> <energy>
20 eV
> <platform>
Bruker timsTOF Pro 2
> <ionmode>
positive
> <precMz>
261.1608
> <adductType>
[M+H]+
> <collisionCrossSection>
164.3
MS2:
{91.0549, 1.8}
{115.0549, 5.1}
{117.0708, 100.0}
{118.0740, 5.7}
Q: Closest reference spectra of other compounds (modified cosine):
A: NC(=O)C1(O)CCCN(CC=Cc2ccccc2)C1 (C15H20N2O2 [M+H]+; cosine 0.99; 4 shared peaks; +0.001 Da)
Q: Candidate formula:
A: C15H20N2O2
Q: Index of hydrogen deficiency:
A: 7
Q: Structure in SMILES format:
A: CC1OCCN(CC=Cc2ccccc2)C1C(N)=O
